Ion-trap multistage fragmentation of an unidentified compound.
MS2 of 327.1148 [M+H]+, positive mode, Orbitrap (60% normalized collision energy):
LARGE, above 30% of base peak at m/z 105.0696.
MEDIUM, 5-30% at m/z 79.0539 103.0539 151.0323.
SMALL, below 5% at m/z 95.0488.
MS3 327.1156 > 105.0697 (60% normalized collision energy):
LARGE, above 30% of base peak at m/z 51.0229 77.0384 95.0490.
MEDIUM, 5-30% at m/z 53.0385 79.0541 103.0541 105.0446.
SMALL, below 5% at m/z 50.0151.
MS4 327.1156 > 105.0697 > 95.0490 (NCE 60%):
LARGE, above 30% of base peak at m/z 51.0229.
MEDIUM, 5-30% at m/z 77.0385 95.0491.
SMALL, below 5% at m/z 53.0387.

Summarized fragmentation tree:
C18H19N2O2S+ -(C10H10N2O2S)-> C8H9+
{"formula": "C18H18N2O2S", "smiles": "C(CSc1nc2ccccc2n1CCC(=O)O)c1ccccc1", "name": "3-(2-[(2-Phenylethyl)thio]-1H-benzimidazol-1-yl)propanoic acid"}
